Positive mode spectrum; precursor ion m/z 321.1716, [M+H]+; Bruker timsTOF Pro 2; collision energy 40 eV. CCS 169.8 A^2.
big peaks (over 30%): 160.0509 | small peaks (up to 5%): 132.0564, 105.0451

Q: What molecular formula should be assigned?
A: C19H20N4O
Q: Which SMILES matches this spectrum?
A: Cc1ccn2ncc(C(=O)N(C)CC3CCc4ccccc43)c2n1
Q: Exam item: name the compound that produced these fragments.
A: N-[(2,3-dihydro-1H-inden-1-yl)methyl]-N,5-dimethylpyrazolo[1,5-a]pyrimidine-3-carboxamide
